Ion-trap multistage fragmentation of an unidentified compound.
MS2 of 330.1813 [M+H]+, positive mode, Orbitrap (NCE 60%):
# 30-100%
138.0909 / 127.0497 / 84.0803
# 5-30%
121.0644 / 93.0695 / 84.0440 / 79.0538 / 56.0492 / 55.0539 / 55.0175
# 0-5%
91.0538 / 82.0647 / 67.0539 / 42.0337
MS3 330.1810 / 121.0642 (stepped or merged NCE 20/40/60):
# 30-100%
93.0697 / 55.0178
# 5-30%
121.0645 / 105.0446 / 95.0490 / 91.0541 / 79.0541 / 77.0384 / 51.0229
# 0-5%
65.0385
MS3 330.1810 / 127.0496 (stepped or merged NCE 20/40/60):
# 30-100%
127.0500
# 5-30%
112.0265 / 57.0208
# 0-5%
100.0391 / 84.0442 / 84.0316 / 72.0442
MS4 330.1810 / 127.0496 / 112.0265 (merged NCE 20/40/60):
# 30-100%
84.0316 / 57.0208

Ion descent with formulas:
C18H24N3O3+, minus C10H15N3O2 gives C8H9O+
C18H24N3O3+, minus C13H17NO gives C5H7N2O2+, minus CH3 gives C4H4N2O2+
Formula	C18H23N3O3
Smiles	COc1cnc(OC2CCN(C(=O)C3CC4C=CC3C4)CC2)nc1
